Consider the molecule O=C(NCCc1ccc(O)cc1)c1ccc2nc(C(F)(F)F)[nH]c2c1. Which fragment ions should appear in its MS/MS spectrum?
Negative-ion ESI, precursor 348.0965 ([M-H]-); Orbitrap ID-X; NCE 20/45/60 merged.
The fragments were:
[160.024,8] [184.024,22] [185.032,23] [198.040,2] [210.027,7] [218.036,2] [228.038,26] [240.038,79] [348.095,100]
